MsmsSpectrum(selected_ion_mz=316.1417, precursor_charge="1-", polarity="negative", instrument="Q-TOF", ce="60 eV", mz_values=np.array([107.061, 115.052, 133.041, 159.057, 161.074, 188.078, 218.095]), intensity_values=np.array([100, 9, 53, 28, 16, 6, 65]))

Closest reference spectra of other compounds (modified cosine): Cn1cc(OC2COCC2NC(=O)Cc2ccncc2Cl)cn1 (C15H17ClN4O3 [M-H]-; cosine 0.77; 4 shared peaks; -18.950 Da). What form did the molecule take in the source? [M-H]-. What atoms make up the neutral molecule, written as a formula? C15H19N5O3. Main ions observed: 218.095 C11H12N3O2-, 161.074 C9H9N2O-, 159.057 C9H7N2O-, 133.041 C7H5N2O-, 107.061 C6H7N2-. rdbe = 9. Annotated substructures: amide; pyrazole. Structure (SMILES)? Cn1cc(OC2COCC2NC(=O)c2c[nH]nc2C2CC2)cn1.
